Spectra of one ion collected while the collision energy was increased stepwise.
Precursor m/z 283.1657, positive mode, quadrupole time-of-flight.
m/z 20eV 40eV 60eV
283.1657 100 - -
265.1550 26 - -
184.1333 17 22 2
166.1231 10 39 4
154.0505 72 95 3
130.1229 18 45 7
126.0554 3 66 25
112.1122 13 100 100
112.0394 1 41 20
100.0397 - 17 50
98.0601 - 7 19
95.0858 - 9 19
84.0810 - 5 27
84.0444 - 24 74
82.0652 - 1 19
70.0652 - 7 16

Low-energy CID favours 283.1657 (C14H23N2O4+), whereas high-energy CID favours 112.1122 (C7H14N+).
{"adduct": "[M+H]+", "fragments": "265.1550 C14H21N2O3+, 184.1333 C10H18NO2+, 166.1231 C10H16NO+, 154.0505 C7H8NO3+, 130.1229 C7H16NO+, 126.0554 C6H8NO2+, 112.1122 C7H14N+, 112.0394 C5H6NO2+", "formula": "C14H22N2O4", "smiles": "CC1(C)CN(C(=O)CCN2C(=O)CCC2=O)CC(C)O1"}
